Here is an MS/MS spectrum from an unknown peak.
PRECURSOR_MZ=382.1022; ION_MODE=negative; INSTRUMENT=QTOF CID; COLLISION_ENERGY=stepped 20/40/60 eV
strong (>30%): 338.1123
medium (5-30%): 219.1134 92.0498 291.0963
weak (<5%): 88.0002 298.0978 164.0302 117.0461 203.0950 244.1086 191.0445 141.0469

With [M-H]- as the ion type, we get M = 382.1022 + 1.0073 = 383.1095.
Elemental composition C17H16F3N3O4 (+0.5 ppm, RDBE 10), picked from 136 formulas within 10 ppm.
Main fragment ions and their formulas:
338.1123 C16H15F3N3O2-, loss of carbon dioxide (CO2)
298.0978 C16H13FN3O2-, loss of CH2F2O2
203.0950 C12H13NO2-, loss of C5H2F3N2O2
92.0498 C6H6N-, loss of C11H9F3N2O4
Fragmentation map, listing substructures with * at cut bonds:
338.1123 *c1cnn(-c2ccc(C(=O)NC3CCOCC3)cc2)c1C(F)(F)F
203.0950 *c1ccc(C(=O)NC2CCOCC2)cc1
So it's O=C(NC1CCOCC1)c1ccc(-n2ncc(C(=O)O)c2C(F)(F)F)cc1, which fits C17H16F3N3O4.
